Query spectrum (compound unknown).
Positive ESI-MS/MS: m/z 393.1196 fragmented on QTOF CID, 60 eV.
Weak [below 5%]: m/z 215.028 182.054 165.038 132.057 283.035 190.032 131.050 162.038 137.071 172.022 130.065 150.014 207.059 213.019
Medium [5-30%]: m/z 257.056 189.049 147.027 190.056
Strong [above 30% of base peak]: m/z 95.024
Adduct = [M+H]+
Neutral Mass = 392.1119
Precursor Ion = C18H19F2N4O2S+
Fragments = 257.056 C11H11F2N2OS+; 190.056 C10H10N2S+; 95.024 C4H3N2O+
Formula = C18H18F2N4O2S
Rdbe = 11
Groups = amide, benzene ring, pyrazole, thiazole
Smiles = Cc1sc(NC(=O)c2ccnn2C(C)C)nc1-c1ccc(OC(F)F)cc1
